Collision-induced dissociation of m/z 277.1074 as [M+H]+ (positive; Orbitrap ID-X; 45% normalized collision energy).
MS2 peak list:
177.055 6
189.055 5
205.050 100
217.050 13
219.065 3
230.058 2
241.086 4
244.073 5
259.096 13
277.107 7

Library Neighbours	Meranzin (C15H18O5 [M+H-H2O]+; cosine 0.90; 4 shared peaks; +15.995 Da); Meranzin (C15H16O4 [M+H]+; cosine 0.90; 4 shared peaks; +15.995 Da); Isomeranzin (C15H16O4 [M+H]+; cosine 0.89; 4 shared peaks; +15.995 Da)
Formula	C15H16O5
Fragments	259.096 C15H15O4+, 244.073 C14H12O4+, 241.086 C15H13O3+, 219.065 C12H11O4+, 217.050 C12H9O4+, 205.050 C11H9O4+, 189.055 C11H9O3+, 177.055 C10H9O3+
Neutral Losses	H2O (water) to 259.096; H4O2 (two waters) to 241.086
Smiles	O=c1cc(C)oc2cc3c(c(O)c12)CC(C(C)(C)O)O3
Name	Visammiol
Reported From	Ammi visnaga, Angelica lucida, Angelica japonica, Angelica gmelinii
